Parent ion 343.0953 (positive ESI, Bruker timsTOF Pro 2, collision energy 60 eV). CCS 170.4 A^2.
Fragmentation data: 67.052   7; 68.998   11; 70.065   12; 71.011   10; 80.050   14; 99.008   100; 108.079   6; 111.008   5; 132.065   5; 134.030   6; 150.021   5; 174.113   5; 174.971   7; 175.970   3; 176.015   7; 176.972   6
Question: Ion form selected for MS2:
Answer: [M+H]+
Question: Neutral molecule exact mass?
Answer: 342.0886
Question: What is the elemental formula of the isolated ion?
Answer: C14H19N2O6S+
Question: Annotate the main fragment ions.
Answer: 174.971 C5H3O5S+; 111.008 C5H3O3+; 108.079 C7H10N+; 80.050 C5H6N+; 70.065 C4H8N+; 67.052 C5H7+
Question: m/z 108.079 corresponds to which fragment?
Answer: C7H10N+
Question: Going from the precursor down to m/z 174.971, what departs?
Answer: C9H16N2O
Question: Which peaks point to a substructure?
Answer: 70.065 = pyrrolinium (proline/pyrrolidine immonium)
Question: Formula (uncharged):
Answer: C14H18N2O6S
Question: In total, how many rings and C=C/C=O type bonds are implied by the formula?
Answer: 7
Question: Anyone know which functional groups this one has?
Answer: carboxylic acid, amide, sulfonamide, pyrrolidine, furan
Question: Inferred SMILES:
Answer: O=C(O)c1ccc(S(=O)(=O)N2CCCC2C(=O)N2CCCC2)o1
Question: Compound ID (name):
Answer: 5-{[2-(pyrrolidine-1-carbonyl)pyrrolidin-1-yl]sulfonyl}furan-2-carboxylic acid
